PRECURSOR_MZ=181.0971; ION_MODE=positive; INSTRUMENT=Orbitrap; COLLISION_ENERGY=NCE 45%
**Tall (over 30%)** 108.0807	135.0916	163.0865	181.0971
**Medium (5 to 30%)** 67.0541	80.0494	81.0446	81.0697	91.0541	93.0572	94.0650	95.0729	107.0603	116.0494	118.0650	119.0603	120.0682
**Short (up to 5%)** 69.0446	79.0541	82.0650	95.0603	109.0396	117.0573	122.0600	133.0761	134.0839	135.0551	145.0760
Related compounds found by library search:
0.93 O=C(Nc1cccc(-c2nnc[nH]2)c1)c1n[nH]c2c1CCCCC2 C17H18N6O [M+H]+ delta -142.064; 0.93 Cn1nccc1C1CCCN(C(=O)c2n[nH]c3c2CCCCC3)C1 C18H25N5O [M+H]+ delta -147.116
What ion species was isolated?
[M+H]+
Formulas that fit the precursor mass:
C9H12N2O2 (-0.3 ppm), C4H13ClN6 (+4.5 ppm)
Formula:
C9H12N2O2
Can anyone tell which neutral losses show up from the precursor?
H2O (water) to 163.0865; CH2O2 (formic acid (or H2O + CO)) to 135.0916
Number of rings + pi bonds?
5
What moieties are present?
carboxylic acid; pyrazole
Resolved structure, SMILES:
C1CCCc2c(C(=O)O)n[nH]c2C1
